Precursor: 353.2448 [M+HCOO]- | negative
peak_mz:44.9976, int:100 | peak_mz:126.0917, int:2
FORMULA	C18H32N2O2
SMILES	C1CCCC(C(=O)NCCCCNC(=O)C2CCCCC2)C1
NAME	N,N'-butane-1,4-diyldicyclohexanecarboxamide
INSTRUMENT	Orbitrap ID-X
COLLISION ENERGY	60% (normalized)
